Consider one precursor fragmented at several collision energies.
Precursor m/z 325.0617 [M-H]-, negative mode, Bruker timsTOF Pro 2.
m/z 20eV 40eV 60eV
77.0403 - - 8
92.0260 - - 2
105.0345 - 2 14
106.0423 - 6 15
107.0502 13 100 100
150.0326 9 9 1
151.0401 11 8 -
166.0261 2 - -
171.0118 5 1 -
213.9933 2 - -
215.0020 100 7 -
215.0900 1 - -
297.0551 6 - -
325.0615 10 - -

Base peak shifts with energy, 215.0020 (C8H7O5S-) first, then 107.0502 (C7H7O-) at the top of the ramp.
Fragments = 215.0020 C8H7O5S-, 151.0401 C8H7O3-, 107.0502 C7H7O-, 105.0345 C7H5O-
Formula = C12H14N4O5S
Smiles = Cc1cc(C(=O)O)c(O)c(S(=O)(=O)Nc2nnn(C)c2C)c1
